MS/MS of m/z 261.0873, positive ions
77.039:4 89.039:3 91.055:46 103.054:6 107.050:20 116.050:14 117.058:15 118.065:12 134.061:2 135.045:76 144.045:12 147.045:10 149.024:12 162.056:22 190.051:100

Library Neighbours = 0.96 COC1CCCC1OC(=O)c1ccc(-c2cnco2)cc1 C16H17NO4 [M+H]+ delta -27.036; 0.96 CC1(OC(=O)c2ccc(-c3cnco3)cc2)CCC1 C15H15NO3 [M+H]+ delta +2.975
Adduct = [M+H]+
Neutral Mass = 260.0797
Candidate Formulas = C13H12N2O4 (+1.2 ppm), C10H13FN2O5 (-3.2 ppm), C11H9FN6O (-8.3 ppm); 28 CHNOPSFCl formulas within 10 ppm
Formula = C13H12N2O4
Diagnostic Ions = 77.039 = phenyl
Groups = ester; amide; benzene ring
Smiles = CC(OC(=O)c1ccc(-c2cnco2)cc1)C(N)=O
Instrument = Bruker timsTOF Pro 2
Collision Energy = 40 eV
Ccs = 170.8
